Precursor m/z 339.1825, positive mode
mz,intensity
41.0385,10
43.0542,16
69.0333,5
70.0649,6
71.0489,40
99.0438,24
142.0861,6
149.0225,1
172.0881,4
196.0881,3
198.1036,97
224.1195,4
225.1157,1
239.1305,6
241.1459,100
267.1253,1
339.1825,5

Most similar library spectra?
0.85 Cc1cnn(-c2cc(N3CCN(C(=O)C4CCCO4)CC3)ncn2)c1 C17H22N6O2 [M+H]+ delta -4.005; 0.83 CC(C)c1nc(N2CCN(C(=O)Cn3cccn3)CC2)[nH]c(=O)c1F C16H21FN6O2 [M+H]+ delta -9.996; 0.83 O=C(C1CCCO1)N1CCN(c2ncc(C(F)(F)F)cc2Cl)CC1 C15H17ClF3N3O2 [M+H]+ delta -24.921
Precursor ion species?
[M+H]+
Which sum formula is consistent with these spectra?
C16H23FN4O3
Precursor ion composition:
C16H24FN4O3+
What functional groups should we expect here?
amide, piperazine, pyrimidine, aryl fluoride
Structure, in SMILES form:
CC(C)c1nc(N2CCN(C(=O)C3CCOC3)CC2)[nH]c(=O)c1F
Instrument:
Orbitrap ID-X
CE:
NCE 45
